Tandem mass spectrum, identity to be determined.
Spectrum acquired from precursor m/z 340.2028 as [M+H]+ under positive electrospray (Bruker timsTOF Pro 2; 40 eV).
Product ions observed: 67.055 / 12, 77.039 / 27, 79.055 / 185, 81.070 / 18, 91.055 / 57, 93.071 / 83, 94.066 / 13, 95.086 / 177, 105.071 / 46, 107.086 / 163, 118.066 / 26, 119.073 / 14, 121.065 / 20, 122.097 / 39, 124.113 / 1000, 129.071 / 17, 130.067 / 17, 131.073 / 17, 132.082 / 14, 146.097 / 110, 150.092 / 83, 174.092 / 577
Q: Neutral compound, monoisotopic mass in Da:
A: 339.1947
Q: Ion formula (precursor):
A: C20H26N3O2+
Q: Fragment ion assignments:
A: 174.092 C11H12NO+, 150.092 C9H12NO+, 146.097 C10H12N+, 124.113 C8H14N+, 107.086 C8H11+, 95.086 C7H11+, 93.071 C7H9+, 79.055 C6H7+
Q: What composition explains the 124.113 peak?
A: C8H14N+
Q: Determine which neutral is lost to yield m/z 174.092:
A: C9H14N2O
Q: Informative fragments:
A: 91.055 = benzyl/tropylium, 77.039 = phenyl
Q: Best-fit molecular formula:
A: C20H25N3O2
Q: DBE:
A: 10
Q: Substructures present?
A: lactam; urea; benzene ring; pyrrolidine
Q: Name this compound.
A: N-{[3-(2-oxopyrrolidin-1-yl)phenyl]methyl}-2,3,3a,4,7,7a-hexahydro-1H-isoindole-2-carboxamide
Q: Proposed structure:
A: O=C(NCc1cccc(N2CCCC2=O)c1)N1CC2CC=CCC2C1
